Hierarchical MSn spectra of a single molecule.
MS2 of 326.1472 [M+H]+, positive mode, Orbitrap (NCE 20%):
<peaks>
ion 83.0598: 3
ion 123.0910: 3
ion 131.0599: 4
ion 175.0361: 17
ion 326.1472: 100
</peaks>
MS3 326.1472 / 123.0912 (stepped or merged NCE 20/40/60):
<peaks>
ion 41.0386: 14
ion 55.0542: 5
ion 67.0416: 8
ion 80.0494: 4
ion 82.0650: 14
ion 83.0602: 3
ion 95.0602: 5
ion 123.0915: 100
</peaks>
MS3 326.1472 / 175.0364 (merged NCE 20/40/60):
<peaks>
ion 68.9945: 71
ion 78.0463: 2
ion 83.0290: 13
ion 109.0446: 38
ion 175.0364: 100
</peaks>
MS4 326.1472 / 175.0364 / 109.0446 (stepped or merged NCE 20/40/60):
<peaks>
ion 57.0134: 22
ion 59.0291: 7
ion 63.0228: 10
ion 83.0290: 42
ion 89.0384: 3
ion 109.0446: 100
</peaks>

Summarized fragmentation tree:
C16H19F3N3O+, minus C9H8F3NO gives C7H11N2+
C16H19F3N3O+, minus C8H13N3 gives C8H6F3O+
1. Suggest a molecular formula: C16H18F3N3O
2. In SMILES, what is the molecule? Cc1nccn1CC1CN(Cc2ccc(OC(F)(F)F)cc2)C1
